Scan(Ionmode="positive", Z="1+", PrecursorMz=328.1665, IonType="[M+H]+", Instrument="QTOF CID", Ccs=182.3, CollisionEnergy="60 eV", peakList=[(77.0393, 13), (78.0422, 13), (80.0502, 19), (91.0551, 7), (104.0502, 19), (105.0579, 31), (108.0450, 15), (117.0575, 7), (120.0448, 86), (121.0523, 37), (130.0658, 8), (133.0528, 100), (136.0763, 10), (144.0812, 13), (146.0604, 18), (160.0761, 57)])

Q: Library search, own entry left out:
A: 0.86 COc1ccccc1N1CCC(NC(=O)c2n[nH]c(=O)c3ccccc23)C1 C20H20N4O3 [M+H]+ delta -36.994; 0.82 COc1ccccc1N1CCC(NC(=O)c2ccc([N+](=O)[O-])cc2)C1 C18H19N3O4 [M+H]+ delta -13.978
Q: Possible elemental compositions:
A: C18H21N3O3 (+2.8 ppm), C16H23F2N3S (+3.5 ppm), C18H21F4N (-5.5 ppm), C13H19F2N7O (-8.2 ppm); 35 CHNOPSFCl formulas within 10 ppm
Q: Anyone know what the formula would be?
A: C18H21N3O3
Q: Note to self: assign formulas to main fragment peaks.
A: 160.0761 C10H10NO+; 146.0604 C9H8NO+; 133.0528 C8H7NO+; 121.0523 C7H7NO+; 120.0448 C7H6NO+; 105.0579 C7H7N+; 104.0502 C7H6N+; 80.0502 C5H6N+
Q: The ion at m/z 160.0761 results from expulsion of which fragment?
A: C8H12N2O2
Q: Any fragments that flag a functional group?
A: 77.0393 = phenyl
Q: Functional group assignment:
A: amide; methoxy; aniline nitrogen; benzene ring; pyridine; pyrrolidine
Q: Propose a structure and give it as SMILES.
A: O=C(NC1CCN(c2ccccc2OC)C1)c1ccn(C)c(=O)c1
